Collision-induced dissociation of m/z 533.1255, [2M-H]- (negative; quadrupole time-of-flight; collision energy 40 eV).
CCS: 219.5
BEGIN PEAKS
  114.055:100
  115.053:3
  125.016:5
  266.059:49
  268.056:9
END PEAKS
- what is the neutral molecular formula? C13H14ClNO3
- Annotate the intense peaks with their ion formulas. 266.059 C13H13ClNO3-, 125.016 C7H6Cl-, 114.055 C5H8NO2-
- Functional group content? carboxylic acid, amide, benzene ring, pyrrolidine, aryl chloride
- Record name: 1-[2-(2-chlorophenyl)acetyl]pyrrolidine-3-carboxylic acid
- In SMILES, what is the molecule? O=C(O)C1CCN(C(=O)Cc2ccccc2Cl)C1
